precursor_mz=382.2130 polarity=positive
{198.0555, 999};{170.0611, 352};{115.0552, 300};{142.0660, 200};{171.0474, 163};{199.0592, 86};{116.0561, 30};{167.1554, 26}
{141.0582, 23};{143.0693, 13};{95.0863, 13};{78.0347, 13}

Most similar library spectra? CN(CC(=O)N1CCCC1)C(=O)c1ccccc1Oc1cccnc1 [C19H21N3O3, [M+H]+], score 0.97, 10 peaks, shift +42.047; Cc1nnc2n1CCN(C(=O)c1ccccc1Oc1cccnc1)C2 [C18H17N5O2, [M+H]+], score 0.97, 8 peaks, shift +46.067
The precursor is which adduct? [M+H]+
What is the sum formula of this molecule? C22H27N3O3
Identify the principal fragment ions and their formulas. 198.0555 C12H8NO2+, 170.0611 C11H8NO+, 142.0660 C10H8N+
Anyone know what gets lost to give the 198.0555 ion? C10H20N2O
RDB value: 11
What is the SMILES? CNC(=O)CC1(CNC(=O)c2ccccc2Oc2cccnc2)CCCCC1
Which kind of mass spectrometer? Bruker timsTOF Pro 2
Collision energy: 60 eV
CCS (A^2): 192.9
